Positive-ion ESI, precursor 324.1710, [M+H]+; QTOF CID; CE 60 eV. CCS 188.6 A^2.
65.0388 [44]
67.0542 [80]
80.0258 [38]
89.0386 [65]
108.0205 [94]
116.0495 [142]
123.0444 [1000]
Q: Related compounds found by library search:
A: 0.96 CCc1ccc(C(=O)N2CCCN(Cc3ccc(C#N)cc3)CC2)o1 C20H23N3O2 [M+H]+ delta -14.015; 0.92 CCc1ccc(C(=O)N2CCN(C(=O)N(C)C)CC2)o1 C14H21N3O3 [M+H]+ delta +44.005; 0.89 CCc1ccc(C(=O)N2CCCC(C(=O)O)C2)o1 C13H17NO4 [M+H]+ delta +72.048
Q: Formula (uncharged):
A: C19H21N3O2
Q: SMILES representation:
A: CCc1ccc(C(=O)N2CCN(Cc3ccc(C#N)cc3)CC2)o1
